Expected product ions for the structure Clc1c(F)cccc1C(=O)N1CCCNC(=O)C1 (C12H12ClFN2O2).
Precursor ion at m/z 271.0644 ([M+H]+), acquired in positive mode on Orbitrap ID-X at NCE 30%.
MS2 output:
               m/z relative abundance                ion
--------------------------------------------------------
           44.0495                  7             C2H6N+
          156.9850                100          C7H3ClFO+
          214.0430                 13       C10H10ClFNO+
